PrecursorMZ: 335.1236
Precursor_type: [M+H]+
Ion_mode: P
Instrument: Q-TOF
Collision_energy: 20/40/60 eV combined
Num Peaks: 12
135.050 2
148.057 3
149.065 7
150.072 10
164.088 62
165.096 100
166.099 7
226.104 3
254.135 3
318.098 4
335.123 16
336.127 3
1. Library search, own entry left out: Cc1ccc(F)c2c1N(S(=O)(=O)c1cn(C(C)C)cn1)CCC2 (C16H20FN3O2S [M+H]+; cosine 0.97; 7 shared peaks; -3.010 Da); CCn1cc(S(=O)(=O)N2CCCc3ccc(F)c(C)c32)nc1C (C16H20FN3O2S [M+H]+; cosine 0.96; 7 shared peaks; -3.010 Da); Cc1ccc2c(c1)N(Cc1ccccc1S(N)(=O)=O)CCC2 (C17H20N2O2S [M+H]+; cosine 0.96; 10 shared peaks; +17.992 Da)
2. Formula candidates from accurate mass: C18H23O2PS (+2.1 ppm), C17H19FN2O2S (+3.6 ppm), C12H20ClFN6S (+6.1 ppm), C12H19F5N2OS (+7.5 ppm); 77 CHNOPSFCl formulas within 10 ppm
3. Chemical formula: C17H19FN2O2S
4. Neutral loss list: H3N (ammonia) to 318.098
5. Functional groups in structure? aniline nitrogen; sulfonamide; benzene ring; aryl fluoride
6. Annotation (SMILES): Cc1cc(F)cc2c1N(Cc1ccccc1S(N)(=O)=O)CCC2
7. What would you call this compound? 2-[(6-fluoro-8-methyl-1,2,3,4-tetrahydroquinolin-1-yl)methyl]benzene-1-sulfonamide
